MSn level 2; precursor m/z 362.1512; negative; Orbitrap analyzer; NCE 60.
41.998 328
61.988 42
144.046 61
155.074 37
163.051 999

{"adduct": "[M-H]-", "candidate_formulas": "C13H23ClFN7O2 (-0.3 ppm), C21H21N3O3 (+0.5 ppm), C15H26ClF4NO2 (-0.9 ppm), C16H21F4N3O2 (+4.1 ppm); 33 CHNOPSFCl formulas within 5 ppm", "formula": "C21H21N3O3", "diagnostic_ions": "41.998 = cyanate", "smiles": "CC1(C)C=CN2C(=O)C3=CCCN3C(=O)C2CC12Nc1ccccc1C2=O", "name": "Austamide", "reported_from": "Aspergillus ustus"}
